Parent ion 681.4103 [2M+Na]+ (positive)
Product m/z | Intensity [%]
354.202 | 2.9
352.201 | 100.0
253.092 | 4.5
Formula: C19H27N3O2
Which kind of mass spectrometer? Bruker timsTOF Pro 2
Energy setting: 60 eV
Collision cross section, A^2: 271.6
